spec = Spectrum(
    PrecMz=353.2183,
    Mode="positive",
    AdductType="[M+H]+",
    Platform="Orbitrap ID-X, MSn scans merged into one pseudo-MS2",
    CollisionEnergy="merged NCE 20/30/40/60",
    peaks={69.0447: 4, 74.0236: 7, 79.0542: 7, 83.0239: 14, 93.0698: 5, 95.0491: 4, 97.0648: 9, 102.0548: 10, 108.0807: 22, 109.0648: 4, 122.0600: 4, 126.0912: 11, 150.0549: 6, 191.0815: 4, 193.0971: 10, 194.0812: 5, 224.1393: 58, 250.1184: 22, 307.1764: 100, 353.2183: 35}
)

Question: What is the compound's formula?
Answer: C17H28N4O4
Question: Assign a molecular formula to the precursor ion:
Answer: C17H29N4O4+
Question: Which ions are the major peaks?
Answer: 307.1764 C15H23N4O3+; 250.1184 C12H16N3O3+; 224.1393 C11H18N3O2+
Question: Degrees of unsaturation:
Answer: 6
Question: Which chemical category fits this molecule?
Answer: Pyrrolidines
Question: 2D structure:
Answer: CCOCCCNC(=O)N1CC(c2nc(C)no2)C2(CCOCC2)C1
